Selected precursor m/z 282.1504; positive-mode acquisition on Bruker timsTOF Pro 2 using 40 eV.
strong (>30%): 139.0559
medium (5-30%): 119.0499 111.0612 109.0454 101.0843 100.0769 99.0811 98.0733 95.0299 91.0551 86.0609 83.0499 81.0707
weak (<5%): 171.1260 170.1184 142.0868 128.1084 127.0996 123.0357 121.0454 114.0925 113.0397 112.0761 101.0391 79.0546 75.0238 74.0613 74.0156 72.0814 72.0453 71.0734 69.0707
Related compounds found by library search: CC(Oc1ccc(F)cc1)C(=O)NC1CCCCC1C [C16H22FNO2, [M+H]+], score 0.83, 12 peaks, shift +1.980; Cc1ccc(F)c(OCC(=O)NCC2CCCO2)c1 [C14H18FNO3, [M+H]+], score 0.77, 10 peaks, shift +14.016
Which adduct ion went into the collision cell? [M+H]+
Neutral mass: 281.1427
Formula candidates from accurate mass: C8H20FN7OS (-1.0 ppm), C15H20FNO3 (+1.4 ppm), C12H25Cl2N3 (+2.0 ppm), C9H21FN5O2P (+5.1 ppm); 16 CHNOPSFCl formulas within 10 ppm
MolecularFormula: C15H20FNO3
Substructure-indicative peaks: 109.0454 = fluorobenzyl
SMILES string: CC(Oc1cccc(F)c1)C(=O)NC(C)C1CCOC1
Which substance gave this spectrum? 2-(3-fluorophenoxy)-N-[1-(oxolan-3-yl)ethyl]propanamide
